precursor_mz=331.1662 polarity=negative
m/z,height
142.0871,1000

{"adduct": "[M-H]-", "candidate_formulas": "C18H24N2O4 (-0.4 ppm), C9H26FN6O4P (-0.7 ppm), C13H25ClN6O2 (+2.2 ppm); 36 CHNOPSFCl formulas within 10 ppm", "formula": "C18H24N2O4", "fragments": "142.0871 C7H12NO2-", "groups": "carboxylic acid, urea, benzene ring, piperidine", "smiles": "O=C(O)CC1CCCN(C(=O)NCc2cccc3c2CCOC3)C1", "instrument": "Bruker timsTOF Pro 2", "collision_energy": "60 eV", "ccs": "189.8"}
